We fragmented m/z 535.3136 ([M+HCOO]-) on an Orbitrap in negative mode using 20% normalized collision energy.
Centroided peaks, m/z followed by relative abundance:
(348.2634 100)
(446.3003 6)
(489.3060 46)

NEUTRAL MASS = 490.3155
PRECURSOR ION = C27H43N4O7-
FRAGMENTS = 489.3060 C26H41N4O5-; 446.3003 C25H40N3O4-
NEUTRAL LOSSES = CH2O2 (formic acid from the adduct) to 489.3060
FORMULA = C26H42N4O5
RDBE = 8
CLASS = Pyrimidine nucleosides / Pyrimidine 2-deoxyribonucleosides
GROUPS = amide, alcohol, nitrile, pyrimidine, long alkyl chain
NAME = Sapacitabine
SMILES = CCCCCCCCCCCCCCCC(=O)Nc1ccn(C2OC(CO)C(O)C2C#N)c(=O)n1
